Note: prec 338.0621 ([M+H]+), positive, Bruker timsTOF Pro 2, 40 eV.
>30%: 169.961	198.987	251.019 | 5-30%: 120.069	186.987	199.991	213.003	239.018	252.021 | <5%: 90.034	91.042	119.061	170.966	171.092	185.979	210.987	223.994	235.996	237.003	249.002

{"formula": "C13H16BrN5O", "smiles": "Cc1cc(Br)cnc1N1CCC(O)(Cn2ccnn2)C1"}
